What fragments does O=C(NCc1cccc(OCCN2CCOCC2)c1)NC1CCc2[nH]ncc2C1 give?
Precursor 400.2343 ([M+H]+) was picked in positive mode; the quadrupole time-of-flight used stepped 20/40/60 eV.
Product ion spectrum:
m/z | RA | label
--- | --- | ---
84.081 | 0.03 | C5H10N+
94.065 | 0.03 | C6H8N+
112.076 | 0.13 | C6H10NO+
114.092 | 0.29 | C6H12NO+
121.076 | 0.23 | C7H9N2+
138.103 | 0.05 | C7H12N3+
164.083 | 0.03 | C8H10N3O+
220.134 | 0.18 | C13H18NO2+
237.160 | 0.10 | C13H21N2O2+
263.139 | 0.18 | C14H19N2O3+
400.235 | 1.00 | C21H30N5O3+
Collision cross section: 190.3
